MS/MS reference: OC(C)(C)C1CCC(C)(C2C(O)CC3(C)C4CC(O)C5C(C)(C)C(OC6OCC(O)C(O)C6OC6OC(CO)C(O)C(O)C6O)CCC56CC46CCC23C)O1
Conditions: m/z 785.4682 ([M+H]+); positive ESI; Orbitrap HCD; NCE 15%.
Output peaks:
HIGH [30-100%]: 143.107 [C8H15O2+]
MID [5-30%]: 125.096 [C8H13O+], 141.128 [C9H17O+], 437.344 [C30H45O2+]
